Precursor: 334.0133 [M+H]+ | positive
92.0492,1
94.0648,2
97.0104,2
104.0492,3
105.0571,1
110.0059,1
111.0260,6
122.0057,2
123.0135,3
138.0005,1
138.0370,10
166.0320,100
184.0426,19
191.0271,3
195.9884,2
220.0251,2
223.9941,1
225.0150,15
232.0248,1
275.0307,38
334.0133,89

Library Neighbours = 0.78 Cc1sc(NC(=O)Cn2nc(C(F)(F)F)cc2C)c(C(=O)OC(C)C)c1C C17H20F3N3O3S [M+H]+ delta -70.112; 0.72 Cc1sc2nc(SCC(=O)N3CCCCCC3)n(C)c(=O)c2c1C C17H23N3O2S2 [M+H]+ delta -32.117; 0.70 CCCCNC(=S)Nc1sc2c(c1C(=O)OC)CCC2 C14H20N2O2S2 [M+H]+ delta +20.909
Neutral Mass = 333.0064
Formula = C14H11N3OS3
Fragments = 225.0150 C9H9N2OS2+
Rdbe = 11
Smiles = Cc1sc2nc3n(c(=O)c2c1C)N=C(c1cccs1)CS3
Name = 7,8-dimethyl-2-(2-thienyl)-3H,9H-thieno[2',3':4,5]pyrimido[2,1-b][1,3,4]thiadiazin-9-one
Instrument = Orbitrap ID-X
Collision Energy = merged NCE 20/30/60
